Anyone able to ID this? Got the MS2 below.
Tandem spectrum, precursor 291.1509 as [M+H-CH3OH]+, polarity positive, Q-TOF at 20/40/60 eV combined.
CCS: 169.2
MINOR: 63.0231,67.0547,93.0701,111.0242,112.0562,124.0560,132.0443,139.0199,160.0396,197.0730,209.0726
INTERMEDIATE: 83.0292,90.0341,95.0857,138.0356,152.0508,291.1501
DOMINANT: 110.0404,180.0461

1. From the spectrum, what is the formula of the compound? C17H23FN2O3
2. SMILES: COC1(C)CC(NC(=O)c2ccc(F)c(NC(C)=O)c2)C1(C)C
